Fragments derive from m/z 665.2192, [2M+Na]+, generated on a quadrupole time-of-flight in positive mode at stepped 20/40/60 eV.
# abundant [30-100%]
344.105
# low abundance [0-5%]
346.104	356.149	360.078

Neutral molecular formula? C15H19N3O3S.
